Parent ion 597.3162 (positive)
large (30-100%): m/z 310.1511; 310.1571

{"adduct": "[2M+Na]+", "formula": "C16H21N3O2", "rdbe": "8", "instrument": "Bruker timsTOF Pro 2", "collision_energy": "20 eV", "ccs": "240.4"}
